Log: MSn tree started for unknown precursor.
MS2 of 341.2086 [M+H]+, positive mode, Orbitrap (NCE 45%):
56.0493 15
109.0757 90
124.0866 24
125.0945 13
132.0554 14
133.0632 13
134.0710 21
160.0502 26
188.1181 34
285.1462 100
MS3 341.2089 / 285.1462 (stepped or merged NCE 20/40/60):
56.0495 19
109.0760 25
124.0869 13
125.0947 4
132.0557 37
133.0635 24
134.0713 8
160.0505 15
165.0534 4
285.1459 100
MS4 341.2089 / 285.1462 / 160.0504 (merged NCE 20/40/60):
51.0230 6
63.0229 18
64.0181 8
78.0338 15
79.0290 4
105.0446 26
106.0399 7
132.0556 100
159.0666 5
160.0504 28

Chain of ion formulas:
C18H25N6O+, minus C4H8 gives C14H17N6O+, minus C6H11N3 gives C8H6N3O+
- Molecular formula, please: C18H24N6O
- Report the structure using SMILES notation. CCC(C)n1ncc2c(C(=O)Nc3c(C)nn(C)c3C)cc(C)nc21
